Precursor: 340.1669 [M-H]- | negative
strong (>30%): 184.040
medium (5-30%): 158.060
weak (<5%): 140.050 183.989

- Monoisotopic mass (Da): 341.1739
- Predicted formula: C19H23N3O3
- Write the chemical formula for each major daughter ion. 184.040 C11H6NO2-; 158.060 C10H8NO-; 140.050 C10H6N-
- Identify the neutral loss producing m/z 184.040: C8H16N2O
- Connectivity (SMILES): CC(C)CC1C(=O)NCCN1C(=O)Cc1cc2ccccc2c(=O)[nH]1
- Instrument: Bruker timsTOF Pro 2
- CE: 40 eV
- Collision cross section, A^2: 190.9
